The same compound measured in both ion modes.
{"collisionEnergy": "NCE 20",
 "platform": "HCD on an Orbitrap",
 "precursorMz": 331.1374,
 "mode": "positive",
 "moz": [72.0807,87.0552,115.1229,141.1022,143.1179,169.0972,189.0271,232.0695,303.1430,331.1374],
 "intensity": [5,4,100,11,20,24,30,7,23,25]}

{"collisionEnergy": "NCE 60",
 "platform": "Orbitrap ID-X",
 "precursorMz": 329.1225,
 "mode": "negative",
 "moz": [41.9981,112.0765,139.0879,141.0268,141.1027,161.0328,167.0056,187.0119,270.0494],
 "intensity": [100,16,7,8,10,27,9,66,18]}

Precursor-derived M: 330.1301 from 331.1374 as [M+H]+, 330.1298 from 329.1225 as [M-H]-.
{"formula": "C14H17F3N4O2", "fragments": "from the [M+H]+ precursor, 303.1430 C13H18F3N4O+; 189.0271 C7H4F3N2O+; 169.0972 C8H13N2O2+; 143.1179 C7H15N2O+; 115.1229 C6H15N2+", "smiles": "CC(C)C1C(=O)NCCN1C(=O)Nc1ccc(C(F)(F)F)nc1"}
